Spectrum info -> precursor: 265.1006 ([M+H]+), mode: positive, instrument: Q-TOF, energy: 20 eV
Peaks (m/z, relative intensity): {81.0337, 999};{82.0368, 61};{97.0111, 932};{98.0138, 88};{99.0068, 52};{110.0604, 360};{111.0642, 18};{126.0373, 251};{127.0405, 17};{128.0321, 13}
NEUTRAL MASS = 264.0932
PRECURSOR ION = C13H17N2O2S+
FRAGMENTS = 110.0604 C6H8NO+; 97.0111 C5H5S+; 81.0337 C5H5O+
FORMULA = C13H16N2O2S
RDBE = 7
GROUPS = urea; furan; thiophene
SMILES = CCNC(=O)N(Cc1ccco1)Cc1cccs1
